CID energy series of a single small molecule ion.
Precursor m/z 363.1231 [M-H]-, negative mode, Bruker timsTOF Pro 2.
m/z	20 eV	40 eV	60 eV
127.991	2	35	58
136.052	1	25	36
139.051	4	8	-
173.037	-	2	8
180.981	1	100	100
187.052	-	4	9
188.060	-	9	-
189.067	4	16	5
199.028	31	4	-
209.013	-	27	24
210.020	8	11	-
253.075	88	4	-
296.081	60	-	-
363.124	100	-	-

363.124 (C17H20ClN4O3-) is most intense at low collision energy but is overtaken by 180.981 (C7H2ClN2O2-) at high collision energy.
Major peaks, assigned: 253.075 C12H14ClN2O2-, 209.013 C9H6ClN2O2-, 199.028 C8H8ClN2O2-, 189.067 C10H9N2O2-, 180.981 C7H2ClN2O2-, 136.052 C6H6N3O-, 127.991 C5H3ClNO-
Best-fit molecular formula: C17H21ClN4O3
Which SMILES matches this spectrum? CC(C)C(NC(=O)c1cnc(OCC)c(Cl)c1)c1nc(C2CC2)no1
